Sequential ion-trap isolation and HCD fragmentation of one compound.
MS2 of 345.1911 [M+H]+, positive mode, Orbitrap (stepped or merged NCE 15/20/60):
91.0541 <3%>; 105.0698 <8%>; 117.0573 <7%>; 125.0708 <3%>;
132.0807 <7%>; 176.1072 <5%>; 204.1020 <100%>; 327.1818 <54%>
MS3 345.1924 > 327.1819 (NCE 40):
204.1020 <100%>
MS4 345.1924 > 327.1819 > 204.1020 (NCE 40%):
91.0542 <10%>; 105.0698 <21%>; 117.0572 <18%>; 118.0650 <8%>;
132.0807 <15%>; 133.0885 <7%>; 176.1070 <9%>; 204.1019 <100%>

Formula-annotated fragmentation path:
C18H25N4O3+ -(H2O)-> C18H23N4O2+ -(C6H9N3)-> C12H14NO2+
{"formula": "C18H24N4O3", "smiles": "Cc1cc(C(=O)NCC(O)c2ccnn2C)ccc1N1CCOCC1"}
